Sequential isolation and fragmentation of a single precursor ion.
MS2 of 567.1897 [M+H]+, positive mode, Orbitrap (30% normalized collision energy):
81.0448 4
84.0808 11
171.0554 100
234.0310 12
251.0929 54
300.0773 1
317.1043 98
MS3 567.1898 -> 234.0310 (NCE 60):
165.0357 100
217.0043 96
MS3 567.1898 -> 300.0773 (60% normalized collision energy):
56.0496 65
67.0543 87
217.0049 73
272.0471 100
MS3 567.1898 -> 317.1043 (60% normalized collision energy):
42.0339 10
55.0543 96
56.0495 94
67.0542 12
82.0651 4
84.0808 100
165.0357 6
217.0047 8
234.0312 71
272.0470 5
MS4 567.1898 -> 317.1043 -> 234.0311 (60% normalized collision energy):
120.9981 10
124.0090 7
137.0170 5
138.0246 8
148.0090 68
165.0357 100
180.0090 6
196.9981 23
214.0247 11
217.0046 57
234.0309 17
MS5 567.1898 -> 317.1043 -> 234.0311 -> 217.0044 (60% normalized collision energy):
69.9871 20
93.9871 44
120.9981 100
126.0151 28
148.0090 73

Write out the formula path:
C27H26F3N8OS+ -(C19H19N5O)-> C8H7F3N3S+
C27H26F3N8OS+ -(C14H13N5O)-> C13H13F3N3S+
C27H26F3N8OS+ -(C14H10N4O)-> C13H16F3N4S+ -(C5H9N)-> C8H7F3N3S+ -(H3N)-> C8H4F3N2S+
Formula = C27H25F3N8OS
Smiles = N#Cc1cc2cc(CN3CCC(Nc4ncnc5sc(CC(F)(F)F)cc45)CC3)c(O)cc2n1Cc1cn[nH]c1
